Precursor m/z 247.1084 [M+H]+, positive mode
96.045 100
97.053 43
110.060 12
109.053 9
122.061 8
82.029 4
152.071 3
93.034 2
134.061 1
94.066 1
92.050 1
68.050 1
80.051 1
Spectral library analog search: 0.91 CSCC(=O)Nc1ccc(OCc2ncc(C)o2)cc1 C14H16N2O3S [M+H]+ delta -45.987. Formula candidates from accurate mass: C8H17F3N2OS (-1.0 ppm), C13H14N2O3 (+2.8 ppm), C11H16F2N2S (+3.6 ppm), C9H18F3O2P (+6.0 ppm), C8H15ClN6O (+6.2 ppm); 16 CHNOPSFCl formulas within 10 ppm. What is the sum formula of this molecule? C13H14N2O3. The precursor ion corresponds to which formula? C13H15N2O3+. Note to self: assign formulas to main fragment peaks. 122.061 C7H8NO+; 110.060 C6H8NO+; 109.053 C6H7NO+; 97.053 C5H7NO+; 96.045 C5H6NO+. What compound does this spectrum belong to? N-{4-[(5-methyl-1,3-oxazol-2-yl)methoxy]phenyl}acetamide. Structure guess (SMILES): CC(=O)Nc1ccc(OCc2ncc(C)o2)cc1. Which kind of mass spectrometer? Bruker timsTOF Pro 2. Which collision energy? 40 eV. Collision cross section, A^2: 154.2.
